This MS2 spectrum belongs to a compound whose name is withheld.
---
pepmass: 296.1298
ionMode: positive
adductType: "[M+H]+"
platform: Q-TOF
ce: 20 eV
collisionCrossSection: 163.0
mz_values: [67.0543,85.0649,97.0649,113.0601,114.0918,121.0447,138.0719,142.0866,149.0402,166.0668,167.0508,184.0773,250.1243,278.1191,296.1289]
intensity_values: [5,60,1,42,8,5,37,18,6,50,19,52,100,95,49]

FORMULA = C15H18FNO4
GROUPS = carboxylic acid, amide, benzene ring, aryl fluoride
SMILES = O=C(NCC(C(=O)O)c1ccc(F)cc1)C1CCOCC1
